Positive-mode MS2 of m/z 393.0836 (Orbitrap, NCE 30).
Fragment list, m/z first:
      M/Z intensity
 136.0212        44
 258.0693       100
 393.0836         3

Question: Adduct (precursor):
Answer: [M+H]+
Question: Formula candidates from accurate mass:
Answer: C20H16N4OS2 (-0.6 ppm), C10H19F6N2O3PS (+1.3 ppm), C18H7F3N8 (+4.5 ppm); 103 CHNOPSFCl formulas within 5 ppm
Question: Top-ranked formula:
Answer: C20H16N4OS2
Question: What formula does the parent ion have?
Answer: C20H17N4OS2+
Question: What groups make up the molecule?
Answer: amide; thioether; benzene ring; pyrazole; thiazole
Question: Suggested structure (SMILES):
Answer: Cc1ccccc1-n1nc2c(c1NC(=O)c1nc3ccccc3s1)CSC2
